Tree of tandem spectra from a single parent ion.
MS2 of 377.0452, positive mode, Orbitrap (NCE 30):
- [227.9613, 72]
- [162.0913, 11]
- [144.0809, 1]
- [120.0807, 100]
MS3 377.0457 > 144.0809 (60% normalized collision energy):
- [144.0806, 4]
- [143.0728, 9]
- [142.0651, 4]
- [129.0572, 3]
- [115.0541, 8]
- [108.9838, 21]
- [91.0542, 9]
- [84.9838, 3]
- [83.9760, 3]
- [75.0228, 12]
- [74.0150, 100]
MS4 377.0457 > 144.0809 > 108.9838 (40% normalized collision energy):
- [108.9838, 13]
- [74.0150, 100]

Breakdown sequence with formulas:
C18H15Cl2N2O3+ -(C8H5Cl2NO3)-> C10H10N+
State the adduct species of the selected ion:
[M+H]+
Assigned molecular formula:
C18H14Cl2N2O3
Top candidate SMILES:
CC(=O)N(CN1C(=O)c2cc(Cl)c(Cl)cc2C1=O)c1ccccc1C
